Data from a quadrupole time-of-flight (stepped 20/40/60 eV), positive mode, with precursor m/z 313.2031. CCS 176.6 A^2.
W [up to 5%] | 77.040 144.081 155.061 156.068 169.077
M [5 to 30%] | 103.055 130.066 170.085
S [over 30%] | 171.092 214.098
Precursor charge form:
[M+H]+
Anyone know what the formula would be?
C18H24N4O
List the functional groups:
urea, benzene ring, imidazole
Enter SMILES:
CN(CC1CCC1)C(=O)NC(c1ccccc1)c1nccn1C
